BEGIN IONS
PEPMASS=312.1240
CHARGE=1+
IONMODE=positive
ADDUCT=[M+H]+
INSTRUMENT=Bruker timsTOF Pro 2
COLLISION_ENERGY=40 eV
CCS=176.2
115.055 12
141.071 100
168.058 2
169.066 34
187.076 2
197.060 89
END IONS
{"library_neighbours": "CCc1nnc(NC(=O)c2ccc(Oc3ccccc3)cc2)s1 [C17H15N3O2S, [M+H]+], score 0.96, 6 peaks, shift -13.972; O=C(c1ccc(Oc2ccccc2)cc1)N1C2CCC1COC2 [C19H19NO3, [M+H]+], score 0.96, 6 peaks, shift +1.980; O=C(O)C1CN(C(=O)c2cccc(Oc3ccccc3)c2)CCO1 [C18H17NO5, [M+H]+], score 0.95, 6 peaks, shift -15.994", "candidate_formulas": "C18H17NO4 (+3.1 ppm), C16H22FNS2 (-3.4 ppm), C12H26NO2PS2 (+7.9 ppm); 39 CHNOPSFCl formulas within 10 ppm", "formula": "C18H17NO4", "rdbe": "11", "smiles": "O=C(O)C1CCN(C(=O)c2cccc(Oc3ccccc3)c2)C1", "name": "1-(3-phenoxybenzoyl)pyrrolidine-3-carboxylic acid"}
